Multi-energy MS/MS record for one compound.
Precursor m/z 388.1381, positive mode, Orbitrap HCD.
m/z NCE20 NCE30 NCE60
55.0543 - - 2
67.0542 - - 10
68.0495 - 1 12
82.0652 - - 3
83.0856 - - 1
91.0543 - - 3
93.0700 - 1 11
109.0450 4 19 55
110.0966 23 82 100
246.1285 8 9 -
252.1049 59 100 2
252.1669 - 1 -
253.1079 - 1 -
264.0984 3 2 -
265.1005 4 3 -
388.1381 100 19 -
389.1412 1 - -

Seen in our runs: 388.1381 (C21H23FNO3S+) tops the low-energy scan, 110.0966 (C7H12N+) tops the high-energy scan.
Q: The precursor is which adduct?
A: [M+H]+
Q: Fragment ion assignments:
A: 252.1049 C13H18NO2S+; 110.0966 C7H12N+; 109.0450 C7H6F+; 93.0700 C7H9+; 68.0495 C4H6N+; 67.0542 C5H7+
Q: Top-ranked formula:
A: C21H22FNO3S
Q: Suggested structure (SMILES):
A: O=C(Cc1ccc(F)cc1)N1C2CCC1CC(S(=O)(=O)c1ccccc1)C2
